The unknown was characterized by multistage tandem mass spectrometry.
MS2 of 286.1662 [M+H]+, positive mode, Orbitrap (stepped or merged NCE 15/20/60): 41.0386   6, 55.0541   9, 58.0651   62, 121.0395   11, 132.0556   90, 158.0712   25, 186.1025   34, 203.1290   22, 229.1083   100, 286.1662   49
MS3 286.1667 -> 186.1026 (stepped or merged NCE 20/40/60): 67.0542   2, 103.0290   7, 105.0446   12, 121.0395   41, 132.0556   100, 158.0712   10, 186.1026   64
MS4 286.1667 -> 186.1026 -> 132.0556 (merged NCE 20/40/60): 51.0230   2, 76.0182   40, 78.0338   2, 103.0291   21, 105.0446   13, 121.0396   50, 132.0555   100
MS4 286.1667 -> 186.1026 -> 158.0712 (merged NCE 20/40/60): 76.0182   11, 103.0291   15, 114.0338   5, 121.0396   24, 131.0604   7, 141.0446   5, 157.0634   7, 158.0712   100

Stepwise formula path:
C15H20N5O+ -(C4H8N2O)-> C11H12N3+ -(C4H6)-> C7H6N3+
C15H20N5O+ -(C4H8N2O)-> C11H12N3+ -(C2H4)-> C9H8N3+
1. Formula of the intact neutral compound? C15H19N5O
2. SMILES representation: N#Cc1ccc(N2CCC(NC(=O)NC3CC3)CC2)nc1
